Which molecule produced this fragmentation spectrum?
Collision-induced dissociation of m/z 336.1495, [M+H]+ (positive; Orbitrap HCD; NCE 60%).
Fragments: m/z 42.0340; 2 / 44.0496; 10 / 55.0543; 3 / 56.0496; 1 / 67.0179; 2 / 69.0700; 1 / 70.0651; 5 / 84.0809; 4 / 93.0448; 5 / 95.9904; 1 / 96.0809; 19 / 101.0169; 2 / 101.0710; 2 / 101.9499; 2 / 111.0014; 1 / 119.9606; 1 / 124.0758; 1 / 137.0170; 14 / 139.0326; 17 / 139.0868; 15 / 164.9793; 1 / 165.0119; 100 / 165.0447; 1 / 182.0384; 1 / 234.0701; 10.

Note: [M+H]+ assumed; M = 336.1495 - 1.0073 = 335.1422 Da.
Formula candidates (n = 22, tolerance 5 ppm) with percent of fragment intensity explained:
C12H22FN5O3S -1.5 ppm, 48%
C9H20F3N5O5 +1.7 ppm, 63%
C15H21N5O2S +1.9 ppm, 98%
m/z 139.0326 fits C15H21N5O2S (as C6H7N2S+) and rules out C9H20F3N5O5.
Highest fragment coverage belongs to C15H21N5O2S, which deviates by +1.9 ppm and has RDBE 8.
Fragment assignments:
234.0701 C11H12N3OS+, loss of C4H10N2O
165.0119 C7H5N2OS+, loss of C8H17N3O
139.0868 C7H11N2O+, loss of C8H11N3OS
139.0326 C6H7N2S+, loss of C9H15N3O2
137.0170 C6H5N2S+, loss of C9H17N3O2
96.0809 C6H10N+, loss of C9H12N4O2S
44.0496 C2H6N+, loss of C13H16N4O2S
Substructure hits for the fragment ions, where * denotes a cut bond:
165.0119 *C(=O)c1sc2nccn2c1C
139.0326 *c1sc2nccn2c1C
137.0170 *c1sc2nccn2c1C
96.0809 *CN1CCC(*)CC1
The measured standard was 3-methyl-N-{1-[(methylcarbamoyl)methyl]piperidin-4-yl}imidazo[2,1-b][1,3]thiazole-2-carboxamide (C15H21N5O2S), SMILES CNC(=O)CN1CCC(NC(=O)c2sc3nccn3c2C)CC1.
